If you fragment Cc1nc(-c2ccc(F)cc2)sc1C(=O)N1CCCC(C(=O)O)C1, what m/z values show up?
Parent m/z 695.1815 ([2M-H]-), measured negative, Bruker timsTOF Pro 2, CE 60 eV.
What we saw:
70.997 20
192.029 100 C10H7FNS-
303.098 7 C16H16FN2OS-
